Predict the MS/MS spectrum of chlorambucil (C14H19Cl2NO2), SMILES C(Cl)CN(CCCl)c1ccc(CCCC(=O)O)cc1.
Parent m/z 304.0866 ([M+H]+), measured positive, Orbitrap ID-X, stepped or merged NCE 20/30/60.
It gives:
strong (>30%): 168.0574 192.1017 241.0861 304.0865
medium (5-30%): 46.0650 118.0649 119.0728 132.0806 156.0806 174.0913
weak (<5%): 129.0697 146.0962
